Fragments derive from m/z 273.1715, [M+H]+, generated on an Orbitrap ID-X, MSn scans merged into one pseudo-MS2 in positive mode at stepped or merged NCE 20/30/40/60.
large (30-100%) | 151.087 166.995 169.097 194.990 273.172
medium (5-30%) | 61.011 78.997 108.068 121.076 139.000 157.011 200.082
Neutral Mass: 272.1637
Precursor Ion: C15H21N4O+
Fragments: 151.087 C8H11N2O+; 121.076 C7H9N2+; 108.068 C6H8N2+
Formula: C15H20N4O
Rdbe: 8
Groups: amide; pyridine; pyrazole
Smiles: CCc1cccnc1NC(=O)c1cc(C(C)C)n(C)n1
